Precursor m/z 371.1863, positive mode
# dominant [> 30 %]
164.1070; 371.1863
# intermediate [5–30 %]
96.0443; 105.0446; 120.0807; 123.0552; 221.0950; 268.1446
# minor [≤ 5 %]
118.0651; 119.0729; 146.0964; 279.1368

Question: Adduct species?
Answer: [M+H]+
Question: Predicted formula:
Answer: C23H22N4O
Question: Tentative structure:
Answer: c1ccc(Nc2c(-c3ccc(N4CCOCC4)cc3)nc3ccccn23)cc1
Question: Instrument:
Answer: Orbitrap ID-X
Question: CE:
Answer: stepped or merged NCE 20/60
